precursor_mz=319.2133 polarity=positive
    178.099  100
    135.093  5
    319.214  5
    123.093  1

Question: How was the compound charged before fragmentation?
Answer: [M+H]+
Question: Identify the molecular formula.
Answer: C17H26N4O2
Question: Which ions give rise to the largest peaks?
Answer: 178.099 C9H12N3O+; 135.093 C8H11N2+
Question: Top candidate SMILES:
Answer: O=C(NCc1cnc2n1CCCC2)N1CCC2(CCOCC2)C1
Question: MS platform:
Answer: Bruker timsTOF Pro 2
Question: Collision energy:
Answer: 40 eV
Question: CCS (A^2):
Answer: 184.7
